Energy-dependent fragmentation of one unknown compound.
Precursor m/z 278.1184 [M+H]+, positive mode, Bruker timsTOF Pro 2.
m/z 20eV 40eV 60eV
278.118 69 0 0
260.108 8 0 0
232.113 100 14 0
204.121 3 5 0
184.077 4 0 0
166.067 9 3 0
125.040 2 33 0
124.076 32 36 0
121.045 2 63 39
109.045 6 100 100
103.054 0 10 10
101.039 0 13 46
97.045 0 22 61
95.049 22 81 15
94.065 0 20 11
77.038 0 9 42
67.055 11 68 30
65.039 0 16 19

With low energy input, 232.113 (C14H15FNO+) is the prominent product ion; with high energy input, 109.045 (C7H6F+) is.
FORMULA	C15H16FNO3
SMILES	O=C(O)C(CNC(=O)C1CC12CC2)c1ccc(F)cc1
